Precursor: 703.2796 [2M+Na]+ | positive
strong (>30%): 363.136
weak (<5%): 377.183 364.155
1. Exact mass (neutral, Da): 340.1457
2. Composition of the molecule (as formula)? C16H24N2O4S
3. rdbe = 6
4. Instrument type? Bruker timsTOF Pro 2
5. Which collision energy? 20 eV
6. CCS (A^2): 253.6
